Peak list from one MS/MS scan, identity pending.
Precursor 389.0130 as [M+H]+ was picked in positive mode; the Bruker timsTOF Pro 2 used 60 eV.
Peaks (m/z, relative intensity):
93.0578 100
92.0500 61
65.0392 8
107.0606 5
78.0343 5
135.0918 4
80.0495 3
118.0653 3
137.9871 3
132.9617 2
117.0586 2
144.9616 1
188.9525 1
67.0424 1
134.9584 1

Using [M+H]+, the arithmetic 389.0130 - 1.0073 gives 388.0057 Da for M.
Formula: C15H14Cl2N2O4S, +1.5 ppm, RDBE 9 (one of 225 candidates at 10 ppm).
Identify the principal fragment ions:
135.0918 C8H11N2+, loss of C7H4Cl2O4S
107.0606 C6H7N2+, loss of C9H8Cl2O4S
93.0578 C6H7N+, loss of C9H8Cl2NO4S
92.0500 C6H6N+, loss of C9H9Cl2NO4S
80.0495 C5H6N+, loss of C10H9Cl2NO4S
78.0343 C5H4N+, loss of C10H11Cl2NO4S
Annotated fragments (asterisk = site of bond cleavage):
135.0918 *N(CC)Cc1ccccn1
107.0606 *N(*)Cc1ccccn1
93.0578 *Cc1ccccn1
92.0500 *Cc1ccccn1
Everything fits CCN(Cc1ccccn1)S(=O)(=O)c1cc(C(=O)O)c(Cl)cc1Cl, a C15H14Cl2N2O4S molecule.
